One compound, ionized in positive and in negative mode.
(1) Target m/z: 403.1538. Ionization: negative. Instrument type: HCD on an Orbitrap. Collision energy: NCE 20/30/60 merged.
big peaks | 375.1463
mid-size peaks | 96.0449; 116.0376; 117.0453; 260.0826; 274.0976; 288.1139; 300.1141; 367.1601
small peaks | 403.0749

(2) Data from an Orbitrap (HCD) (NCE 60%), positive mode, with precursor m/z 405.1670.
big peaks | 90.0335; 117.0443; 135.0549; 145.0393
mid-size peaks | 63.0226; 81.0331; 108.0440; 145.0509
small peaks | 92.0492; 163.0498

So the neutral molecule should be 404.1611 from 403.1538 as [M-H]-, 404.1597 from 405.1670 as [M+H]+.
What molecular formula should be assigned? C21H20N6O3. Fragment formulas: from the [M+H]+ precursor, 145.0509 C7H5N4+, 135.0549 C7H7N2O+, 108.0440 C6H6NO+, 90.0335 C6H4N+, 81.0331 C5H5O+. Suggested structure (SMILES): O=C1COCC(CC2CN(C(=O)c3cccc(-n4cnnn4)c3)c3ccccc32)N1.
